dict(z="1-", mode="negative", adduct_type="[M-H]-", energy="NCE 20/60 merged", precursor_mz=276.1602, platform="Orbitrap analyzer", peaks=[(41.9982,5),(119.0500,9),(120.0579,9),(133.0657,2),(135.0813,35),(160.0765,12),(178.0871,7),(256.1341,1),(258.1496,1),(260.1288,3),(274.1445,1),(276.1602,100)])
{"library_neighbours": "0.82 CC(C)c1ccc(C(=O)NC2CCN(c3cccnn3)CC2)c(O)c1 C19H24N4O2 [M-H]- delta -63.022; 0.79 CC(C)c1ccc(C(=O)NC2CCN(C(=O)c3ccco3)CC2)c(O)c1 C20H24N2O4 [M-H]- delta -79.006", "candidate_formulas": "C14H25F2NS (-0.4 ppm), C16H23NO3 (-1.1 ppm), C10H24N5O2P (+2.6 ppm), C9H23N7OS (-3.6 ppm); 6 CHNOPSFCl formulas within 5 ppm", "formula": "C16H23NO3", "precursor_ion": "C16H22NO3-", "fragments": "160.0765 C10H10NO-, 135.0813 C9H11O-, 120.0579 C8H8O-", "diagnostic_ions": "41.9982 = cyanate", "groups": "amide, phenol, alcohol, benzene ring", "smiles": "CC(C)c1ccc(C(=O)NC2CCCCC2O)c(O)c1"}
